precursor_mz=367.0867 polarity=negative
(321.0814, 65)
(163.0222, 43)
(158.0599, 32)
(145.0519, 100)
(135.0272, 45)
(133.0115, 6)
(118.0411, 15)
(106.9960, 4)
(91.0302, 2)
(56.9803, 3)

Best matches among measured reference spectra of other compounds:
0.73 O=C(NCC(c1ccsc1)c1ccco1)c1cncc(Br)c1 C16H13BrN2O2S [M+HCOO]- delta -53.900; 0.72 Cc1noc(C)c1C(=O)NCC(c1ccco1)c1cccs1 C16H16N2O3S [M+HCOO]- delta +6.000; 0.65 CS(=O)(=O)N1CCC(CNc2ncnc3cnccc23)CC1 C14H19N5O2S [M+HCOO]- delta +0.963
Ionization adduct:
[M+HCOO]-
Molecular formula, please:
C17H14N4OS
Annotated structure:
c1coc(C(CNc2ncnc3ncccc23)c2ccsc2)c1
Instrument:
Orbitrap ID-X, MSn scans merged into one pseudo-MS2
Energy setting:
merged NCE 15/20/40/60
